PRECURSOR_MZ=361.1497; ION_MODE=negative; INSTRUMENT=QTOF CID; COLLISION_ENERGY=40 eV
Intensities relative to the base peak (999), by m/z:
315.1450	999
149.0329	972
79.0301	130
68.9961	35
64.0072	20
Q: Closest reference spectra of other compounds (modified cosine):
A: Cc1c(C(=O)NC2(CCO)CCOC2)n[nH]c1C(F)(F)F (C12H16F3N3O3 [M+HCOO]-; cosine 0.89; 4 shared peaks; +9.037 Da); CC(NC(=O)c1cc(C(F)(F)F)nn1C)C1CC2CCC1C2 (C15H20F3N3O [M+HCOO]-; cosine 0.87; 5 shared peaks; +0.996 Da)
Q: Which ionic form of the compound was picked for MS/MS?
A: [M+HCOO]-
Q: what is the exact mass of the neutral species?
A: 316.1511
Q: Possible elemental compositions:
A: C14H19F3N4O (+1.3 ppm), C17H18F2N4 (+4.9 ppm), C14H22F2N4S (-5.8 ppm); 39 CHNOPSFCl formulas within 10 ppm
Q: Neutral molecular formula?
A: C14H19F3N4O
Q: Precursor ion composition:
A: C15H20F3N4O3-
Q: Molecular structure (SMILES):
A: C1(C(=O)NCc2cc(C(F)(F)F)nn2C)CC2CC(N)C2C1
